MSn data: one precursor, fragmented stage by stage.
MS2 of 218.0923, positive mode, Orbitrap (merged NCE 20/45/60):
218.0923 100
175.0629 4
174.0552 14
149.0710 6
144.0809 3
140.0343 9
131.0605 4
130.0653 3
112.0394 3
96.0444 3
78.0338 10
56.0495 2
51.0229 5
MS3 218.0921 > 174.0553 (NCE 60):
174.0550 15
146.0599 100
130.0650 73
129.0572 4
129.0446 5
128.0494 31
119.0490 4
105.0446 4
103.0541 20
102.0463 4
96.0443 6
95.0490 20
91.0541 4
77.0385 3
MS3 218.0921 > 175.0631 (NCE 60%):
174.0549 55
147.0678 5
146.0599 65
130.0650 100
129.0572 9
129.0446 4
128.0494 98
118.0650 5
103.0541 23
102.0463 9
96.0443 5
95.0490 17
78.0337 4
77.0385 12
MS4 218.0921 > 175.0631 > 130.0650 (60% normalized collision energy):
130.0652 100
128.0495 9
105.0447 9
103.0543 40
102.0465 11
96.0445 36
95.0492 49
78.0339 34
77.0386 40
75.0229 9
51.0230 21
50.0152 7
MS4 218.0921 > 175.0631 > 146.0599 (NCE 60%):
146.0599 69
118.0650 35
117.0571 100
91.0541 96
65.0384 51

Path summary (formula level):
C11H12N3O2+ -(CH4N2)-> C10H8NO2+
C11H12N3O2+ -(CH3N2)-> C10H9NO2+ -(CHO2)-> C9H8N+
C11H12N3O2+ -(CH3N2)-> C10H9NO2+ -(CHO)-> C9H8NO+
The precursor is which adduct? [M+H]+. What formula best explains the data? C11H11N3O2. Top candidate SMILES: Cc1cc(C)n(-c2ccc(C(=O)O)cn2)n1.
